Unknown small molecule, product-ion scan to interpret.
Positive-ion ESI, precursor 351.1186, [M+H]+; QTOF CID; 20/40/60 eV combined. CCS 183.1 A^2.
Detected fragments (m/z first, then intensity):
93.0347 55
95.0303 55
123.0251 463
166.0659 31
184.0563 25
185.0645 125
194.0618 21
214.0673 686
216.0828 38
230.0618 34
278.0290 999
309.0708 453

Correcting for [M+H]+, the parent compound comes out at 351.1186 - 1.0073 = 350.1113 Da.
Considering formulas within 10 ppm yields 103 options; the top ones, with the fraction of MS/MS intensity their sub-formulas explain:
C17H17ClF2N4 +1.0 ppm, 100%
C15H13F3N6O +2.9 ppm, 100%
C17H19FN2O3S +3.7 ppm, 100%
Tie-break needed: C17H19FN2O3S = C17H17ClF2N4 on fragment coverage. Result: C17H19FN2O3S (+3.7 ppm, RDBE 9).
Main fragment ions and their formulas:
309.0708 C14H14FN2O3S+, loss of propene (C3H6)
278.0290 C13H9FNO3S+, loss of C4H11N
216.0828 C13H11FNO+, loss of C4H9NO2S
214.0673 C13H9FNO+, loss of C4H11NO2S
123.0251 C7H4FO+, loss of C10H16N2O2S
95.0303 C6H4F+, loss of C11H16N2O3S
Give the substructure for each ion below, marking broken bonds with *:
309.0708 *N(C)S(=O)(=O)c1ccc(NC(=O)c2ccccc2F)cc1
278.0290 *S(=O)(=O)c1ccc(NC(=O)c2ccccc2F)cc1
216.0828 *c1ccc(NC(=O)c2ccccc2F)cc1
214.0673 *c1ccc(NC(=O)c2ccccc2F)cc1
Conclusion: 2-fluoro-N-{4-[methyl(propan-2-yl)sulfamoyl]phenyl}benzamide, C17H19FN2O3S, CC(C)N(C)S(=O)(=O)c1ccc(NC(=O)c2ccccc2F)cc1.
